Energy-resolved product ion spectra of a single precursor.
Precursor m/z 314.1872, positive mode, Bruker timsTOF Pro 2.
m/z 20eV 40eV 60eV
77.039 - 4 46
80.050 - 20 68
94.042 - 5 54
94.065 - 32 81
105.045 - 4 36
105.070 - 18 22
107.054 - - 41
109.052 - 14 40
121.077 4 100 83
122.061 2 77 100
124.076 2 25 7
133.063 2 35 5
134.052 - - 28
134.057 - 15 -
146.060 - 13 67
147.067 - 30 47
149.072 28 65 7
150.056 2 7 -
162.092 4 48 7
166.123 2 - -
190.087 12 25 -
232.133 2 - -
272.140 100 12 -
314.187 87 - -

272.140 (C15H18N3O2+) rules the low-energy spectrum, and 122.061 (C7H8NO+) rules the high-energy one.
Question: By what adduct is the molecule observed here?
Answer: [M+H]+
Question: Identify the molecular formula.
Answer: C18H23N3O2
Question: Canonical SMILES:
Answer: c1cc(N(C)C(=O)C2CC2c2cnn(C)c2)ccc1OC(C)C
